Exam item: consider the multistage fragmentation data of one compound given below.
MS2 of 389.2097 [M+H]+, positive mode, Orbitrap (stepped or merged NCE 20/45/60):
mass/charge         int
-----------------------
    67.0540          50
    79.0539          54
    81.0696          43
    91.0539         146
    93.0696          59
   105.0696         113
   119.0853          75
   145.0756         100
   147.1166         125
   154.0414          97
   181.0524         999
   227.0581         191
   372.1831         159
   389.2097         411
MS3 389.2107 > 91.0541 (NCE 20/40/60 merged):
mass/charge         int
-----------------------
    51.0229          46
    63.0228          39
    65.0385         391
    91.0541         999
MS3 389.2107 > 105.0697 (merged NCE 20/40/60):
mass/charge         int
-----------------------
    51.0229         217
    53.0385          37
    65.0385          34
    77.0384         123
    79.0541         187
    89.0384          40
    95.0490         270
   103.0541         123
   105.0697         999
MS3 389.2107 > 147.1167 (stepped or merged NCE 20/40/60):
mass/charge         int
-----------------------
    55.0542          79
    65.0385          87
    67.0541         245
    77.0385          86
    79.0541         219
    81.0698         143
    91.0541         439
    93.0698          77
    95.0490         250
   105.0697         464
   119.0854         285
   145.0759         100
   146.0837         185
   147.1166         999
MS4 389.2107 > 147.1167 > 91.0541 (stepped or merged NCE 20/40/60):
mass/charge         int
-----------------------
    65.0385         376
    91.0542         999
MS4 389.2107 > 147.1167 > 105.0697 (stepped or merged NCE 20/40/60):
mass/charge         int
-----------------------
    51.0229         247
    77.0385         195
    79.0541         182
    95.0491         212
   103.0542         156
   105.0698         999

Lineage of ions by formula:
C21H30ClN4O+ -(C14H23ClN4O)-> C7H7+
C21H30ClN4O+ -(C13H21ClN4O)-> C8H9+
C21H30ClN4O+ -(C10H15ClN4O)-> C11H15+ -(C4H8)-> C7H7+
C21H30ClN4O+ -(C10H15ClN4O)-> C11H15+ -(C3H6)-> C8H9+
Question: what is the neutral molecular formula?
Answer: C21H29ClN4O
Question: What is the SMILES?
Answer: O=C(c1ccc(Cl)c(N2CCCC2)n1)N1CCCCC12CC1CCC(C2)N1
